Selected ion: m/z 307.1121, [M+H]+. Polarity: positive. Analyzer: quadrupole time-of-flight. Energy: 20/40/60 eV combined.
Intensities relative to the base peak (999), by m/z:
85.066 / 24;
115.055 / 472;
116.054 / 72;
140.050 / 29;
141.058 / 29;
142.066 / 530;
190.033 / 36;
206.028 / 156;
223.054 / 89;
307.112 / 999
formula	C15H18N2O3S
smiles	O=S(=O)(NCC1CCCO1)c1cccc2cc(C)cnc12
name	3-methyl-N-[(oxolan-2-yl)methyl]quinoline-8-sulfonamide
